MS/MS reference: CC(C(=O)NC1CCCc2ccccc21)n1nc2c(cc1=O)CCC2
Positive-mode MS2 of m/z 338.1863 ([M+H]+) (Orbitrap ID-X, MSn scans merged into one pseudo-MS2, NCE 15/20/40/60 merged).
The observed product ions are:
>30% | 163.0865 [C9H11N2O+] / 191.0814 [C10H11N2O2+]
5-30% | 65.0385 / 91.0541 [C7H7+] / 92.0494 [C6H6N+] / 131.0853 [C10H11+] / 137.0708 [C7H9N2O+]
<5% | 67.0541 / 93.0572 [C6H7N+] / 94.0650 [C6H8N+] / 118.0650 [C8H8N+] / 208.1080 [C10H14N3O2+]
